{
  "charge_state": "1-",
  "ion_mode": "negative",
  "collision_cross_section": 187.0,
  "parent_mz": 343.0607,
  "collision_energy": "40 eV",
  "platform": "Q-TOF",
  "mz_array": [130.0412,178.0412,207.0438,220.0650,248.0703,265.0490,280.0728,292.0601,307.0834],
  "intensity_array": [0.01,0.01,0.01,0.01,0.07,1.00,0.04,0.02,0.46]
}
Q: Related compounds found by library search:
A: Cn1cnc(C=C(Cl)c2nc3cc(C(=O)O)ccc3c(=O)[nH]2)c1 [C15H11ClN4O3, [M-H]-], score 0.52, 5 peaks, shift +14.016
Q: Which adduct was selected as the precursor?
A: [M-H]-
Q: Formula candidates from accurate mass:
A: C16H13ClN4O3 (+1.0 ppm), C16H18ClFO3S (+8.9 ppm), C10H11F2N8O2P (-9.0 ppm); 116 CHNOPSFCl formulas within 10 ppm
Q: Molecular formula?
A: C16H13ClN4O3
Q: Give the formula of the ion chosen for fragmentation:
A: C16H12ClN4O3-
Q: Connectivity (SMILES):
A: COC(=O)c1ccc2c(=O)[nH]c(C(Cl)=Cc3cnn(C)c3)nc2c1
